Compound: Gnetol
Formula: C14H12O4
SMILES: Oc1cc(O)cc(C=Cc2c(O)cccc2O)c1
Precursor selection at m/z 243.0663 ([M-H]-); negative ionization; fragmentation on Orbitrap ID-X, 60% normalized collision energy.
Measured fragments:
133.029/1.00 131.049/0.73 159.044/0.64 225.054/0.58 107.049/0.49 41.003/0.43 157.065/0.39 130.042/0.34
69.034/0.31 183.044/0.24 173.060/0.20 175.075/0.20 87.044/0.20 93.034/0.17 197.060/0.16
